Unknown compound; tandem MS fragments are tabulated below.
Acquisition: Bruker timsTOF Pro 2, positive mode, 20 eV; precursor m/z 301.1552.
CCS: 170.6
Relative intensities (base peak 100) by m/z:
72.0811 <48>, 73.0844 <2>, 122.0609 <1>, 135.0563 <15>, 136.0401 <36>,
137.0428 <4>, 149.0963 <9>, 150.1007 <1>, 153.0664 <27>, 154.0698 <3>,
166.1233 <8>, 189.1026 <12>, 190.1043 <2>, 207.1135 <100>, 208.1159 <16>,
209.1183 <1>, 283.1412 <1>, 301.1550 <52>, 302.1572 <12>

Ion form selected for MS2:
[M+H]+
Annotated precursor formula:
C17H21N2O3+
Which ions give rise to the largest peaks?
207.1135 C11H15N2O2+; 153.0664 C7H9N2O2+; 136.0401 C7H6NO2+; 135.0563 C7H7N2O+; 72.0811 C4H10N+
Composition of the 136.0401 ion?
C7H6NO2+
Neutral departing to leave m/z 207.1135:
C6H6O
Predicted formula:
C17H20N2O3
Substructure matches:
amide; benzene ring; pyridine
Annotation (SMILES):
Cc1cc(=O)c(C(=O)NC(C)C(C)Oc2ccccc2)c[nH]1
